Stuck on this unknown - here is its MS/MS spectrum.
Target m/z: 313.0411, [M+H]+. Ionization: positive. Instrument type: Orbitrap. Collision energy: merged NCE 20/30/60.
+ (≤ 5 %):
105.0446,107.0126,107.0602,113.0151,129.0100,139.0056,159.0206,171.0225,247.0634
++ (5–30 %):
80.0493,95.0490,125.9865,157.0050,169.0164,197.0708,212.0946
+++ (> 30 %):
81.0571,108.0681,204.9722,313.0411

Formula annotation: C13H13ClN2O3S
Give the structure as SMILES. Cc1cccc(NS(=O)(=O)c2ccc(Cl)c(OC)c2)n1
